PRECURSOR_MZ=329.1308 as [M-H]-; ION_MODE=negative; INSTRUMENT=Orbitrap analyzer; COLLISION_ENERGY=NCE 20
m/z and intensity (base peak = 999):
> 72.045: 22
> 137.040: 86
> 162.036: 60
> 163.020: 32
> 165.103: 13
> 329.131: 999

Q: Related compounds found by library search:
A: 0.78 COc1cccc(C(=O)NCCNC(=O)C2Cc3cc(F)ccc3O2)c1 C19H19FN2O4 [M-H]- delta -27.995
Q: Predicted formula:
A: C18H19FN2O3
Q: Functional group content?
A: amide; alcohol; benzene ring; pyridine; aryl fluoride
Q: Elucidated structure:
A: O=C(NCC(CO)Cc1cccnc1)C1Cc2cc(F)ccc2O1
